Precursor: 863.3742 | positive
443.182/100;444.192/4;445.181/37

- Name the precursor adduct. [2M+Na]+
- What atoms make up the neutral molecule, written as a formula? C21H29ClN4O3
- What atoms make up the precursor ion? C42H58Cl2N8NaO6+
- Peak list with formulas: 443.182 C21H29ClN4NaO3+
- MS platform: Bruker timsTOF Pro 2
- Energy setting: 40 eV
- CCS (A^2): 287.3
